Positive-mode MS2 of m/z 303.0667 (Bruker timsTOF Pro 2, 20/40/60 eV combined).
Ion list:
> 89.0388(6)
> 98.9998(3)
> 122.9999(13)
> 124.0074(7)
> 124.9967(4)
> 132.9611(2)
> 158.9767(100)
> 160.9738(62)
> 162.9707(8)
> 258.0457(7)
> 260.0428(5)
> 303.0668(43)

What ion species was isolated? [M+H]+. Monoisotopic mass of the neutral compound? 302.0589. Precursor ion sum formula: C13H17Cl2N2O2+. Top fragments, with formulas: 258.0457 C12H14Cl2NO+, 158.9767 C7H5Cl2+, 124.0074 C7H5Cl+, 122.9999 C7H4Cl+, 89.0388 C7H5+. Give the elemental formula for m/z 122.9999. C7H4Cl+. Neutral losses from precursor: CH3NO (formamide (or NH3 + CO)) to 258.0457. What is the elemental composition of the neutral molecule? C13H16Cl2N2O2. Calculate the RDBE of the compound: 6. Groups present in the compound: amide; alcohol; tertiary amine; benzene ring; piperidine; aryl chloride. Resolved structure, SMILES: NC(=O)C1(O)CCCN(Cc2ccc(Cl)cc2Cl)C1.
